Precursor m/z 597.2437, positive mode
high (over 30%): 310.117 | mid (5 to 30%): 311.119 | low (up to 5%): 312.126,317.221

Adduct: [2M+Na]+
Formula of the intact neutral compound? C15H17N3O3
Which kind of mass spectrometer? Bruker timsTOF Pro 2
Collision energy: 20 eV
CCS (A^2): 256.4
